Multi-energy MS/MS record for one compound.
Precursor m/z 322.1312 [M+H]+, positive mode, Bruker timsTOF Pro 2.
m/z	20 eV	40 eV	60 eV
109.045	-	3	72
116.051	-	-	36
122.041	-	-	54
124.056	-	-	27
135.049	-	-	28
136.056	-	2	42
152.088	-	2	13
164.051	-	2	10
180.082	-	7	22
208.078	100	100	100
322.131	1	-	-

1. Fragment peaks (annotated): 208.078 C11H11FNO2+, 180.082 C10H11FNO+, 164.051 C9H7FNO+, 152.088 C9H11FN+, 136.056 C8H7FN+, 124.056 C7H7FN+, 122.041 C7H5FN+, 109.045 C7H6F+
2. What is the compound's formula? C14H16FN5O3
3. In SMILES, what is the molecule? O=C(NCc1n[nH]c(=O)[nH]1)c1ccc(N2CCOCC2)c(F)c1
